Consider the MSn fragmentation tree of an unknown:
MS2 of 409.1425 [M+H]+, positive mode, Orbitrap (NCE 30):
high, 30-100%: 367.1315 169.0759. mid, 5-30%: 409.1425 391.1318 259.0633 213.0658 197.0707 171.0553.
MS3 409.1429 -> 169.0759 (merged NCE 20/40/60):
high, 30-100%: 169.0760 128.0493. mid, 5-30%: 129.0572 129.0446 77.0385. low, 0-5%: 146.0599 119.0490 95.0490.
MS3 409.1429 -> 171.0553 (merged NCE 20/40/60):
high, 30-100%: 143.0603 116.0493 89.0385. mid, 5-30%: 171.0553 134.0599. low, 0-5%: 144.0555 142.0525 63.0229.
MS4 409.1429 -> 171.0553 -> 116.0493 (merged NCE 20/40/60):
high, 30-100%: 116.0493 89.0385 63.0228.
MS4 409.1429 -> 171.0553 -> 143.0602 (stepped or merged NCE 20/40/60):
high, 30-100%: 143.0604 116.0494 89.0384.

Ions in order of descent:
C22H22ClN4O2+ -(C11H13ClN2O2)-> C11H9N2+
C22H22ClN4O2+ -(C12H15ClN2O)-> C10H7N2O+ -(C2HNO)-> C8H6N+
C22H22ClN4O2+ -(C12H15ClN2O)-> C10H7N2O+ -(CO)-> C9H7N2+
Best-fit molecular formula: C22H21ClN4O2
What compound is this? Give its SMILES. CC(=O)Nc1cccc2c(C(=O)N3CCN(c4ccccc4Cl)CC3)ccnc12
Name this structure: N-{4-[4-(2-CHLOROPHENYL)PIPERAZINE-1-CARBONYL]QUINOLIN-8-YL}ACETAMIDE
